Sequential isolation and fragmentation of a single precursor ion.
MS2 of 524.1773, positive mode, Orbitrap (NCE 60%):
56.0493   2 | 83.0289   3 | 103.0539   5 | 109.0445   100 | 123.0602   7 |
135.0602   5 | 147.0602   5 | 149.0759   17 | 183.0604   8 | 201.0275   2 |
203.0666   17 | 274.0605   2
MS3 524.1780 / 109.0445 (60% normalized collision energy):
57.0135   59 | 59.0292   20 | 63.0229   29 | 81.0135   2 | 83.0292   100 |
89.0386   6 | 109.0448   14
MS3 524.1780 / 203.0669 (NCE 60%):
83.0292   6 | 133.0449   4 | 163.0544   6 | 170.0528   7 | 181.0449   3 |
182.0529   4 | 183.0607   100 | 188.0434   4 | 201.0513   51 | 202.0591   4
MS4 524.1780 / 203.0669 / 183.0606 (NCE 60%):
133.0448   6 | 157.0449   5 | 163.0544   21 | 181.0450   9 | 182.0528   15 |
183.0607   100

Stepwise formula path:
C28H28ClF5NO+, minus C21H22ClF4NO gives C7H6F+
C28H28ClF5NO+, minus C15H19ClF3NO gives C13H9F2+, minus FH gives C13H8F+
adduct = [M+H]+
formula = C28H27ClF5NO
class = Benzene and substituted derivatives / Diphenylmethanes
smiles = c1cc(F)ccc1C(CCCN1CCC(O)(c2ccc(Cl)c(C(F)(F)F)c2)CC1)c1ccc(F)cc1
name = Penfluridol
